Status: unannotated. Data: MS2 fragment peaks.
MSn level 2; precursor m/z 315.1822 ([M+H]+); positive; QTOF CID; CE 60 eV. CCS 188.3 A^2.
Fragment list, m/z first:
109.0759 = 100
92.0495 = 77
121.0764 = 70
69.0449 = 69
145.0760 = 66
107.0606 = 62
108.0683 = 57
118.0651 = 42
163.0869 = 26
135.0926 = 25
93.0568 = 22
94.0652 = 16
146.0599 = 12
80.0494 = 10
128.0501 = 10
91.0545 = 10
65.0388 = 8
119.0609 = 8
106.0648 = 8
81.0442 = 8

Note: [M+H]+ assumed; M = 315.1822 - 1.0073 = 314.1749 Da.
Mass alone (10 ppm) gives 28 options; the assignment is C17H22N4O2, error +2.1 ppm, RDBE 9.
Diagnostic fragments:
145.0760 C9H9N2+, loss of C8H14N2O2
121.0764 C7H9N2+, loss of C10H14N2O2
109.0759 C6H9N2+, loss of C11H14N2O2
92.0495 C6H6N+, loss of C11H17N3O2
69.0449 C3H5N2+, loss of C14H18N2O2
Observed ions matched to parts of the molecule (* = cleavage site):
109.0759 *Nc1ccc(N*)cc1
69.0449 *n1cccn1
Output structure c1cc(NC(=O)CCn2cccn2)ccc1NC(=O)CC(C)C, formula C17H22N4O2.
